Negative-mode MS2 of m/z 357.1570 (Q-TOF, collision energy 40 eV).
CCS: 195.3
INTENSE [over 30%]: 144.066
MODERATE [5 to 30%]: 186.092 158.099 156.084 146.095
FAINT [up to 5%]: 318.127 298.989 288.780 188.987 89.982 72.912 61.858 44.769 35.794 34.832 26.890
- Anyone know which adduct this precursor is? [M-H]-
- What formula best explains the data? C18H22N4O4
- Formula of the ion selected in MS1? C18H21N4O4-
- Interpreted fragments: 144.066 C6H10NO3-
- How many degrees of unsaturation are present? 10
- Give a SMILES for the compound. Cc1ccc(-n2nnc(CC(=O)N3CCOC(CC(=O)O)C3)c2C)cc1
